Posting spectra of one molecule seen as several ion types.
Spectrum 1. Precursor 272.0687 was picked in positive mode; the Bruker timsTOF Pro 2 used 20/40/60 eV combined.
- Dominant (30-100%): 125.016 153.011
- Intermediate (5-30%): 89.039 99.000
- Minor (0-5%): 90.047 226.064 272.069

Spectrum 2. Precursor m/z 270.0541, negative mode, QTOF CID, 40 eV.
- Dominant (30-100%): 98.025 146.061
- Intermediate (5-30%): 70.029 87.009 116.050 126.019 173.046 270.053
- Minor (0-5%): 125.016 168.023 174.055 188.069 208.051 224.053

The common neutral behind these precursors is 271.0614 from 272.0687 as [M+H]+; 271.0614 from 270.0541 as [M-H]-.
Formula	C12H14ClNO4
Fragments	from the [M+H]+ precursor, 153.011 C8H6ClO+, 125.016 C7H6Cl+, 89.039 C7H5+
Smiles	Cc1ccc(C(=O)NCC(C)(O)C(=O)O)c(Cl)c1
